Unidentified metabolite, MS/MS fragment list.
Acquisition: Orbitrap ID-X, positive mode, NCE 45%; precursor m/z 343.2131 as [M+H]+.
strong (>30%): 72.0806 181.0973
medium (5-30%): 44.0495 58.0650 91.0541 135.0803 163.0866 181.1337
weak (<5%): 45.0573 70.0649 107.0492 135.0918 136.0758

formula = C19H26N4O2
smiles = CN(C)CCOc1ccc(NC(=O)c2n[nH]c3c2CCCCC3)cc1
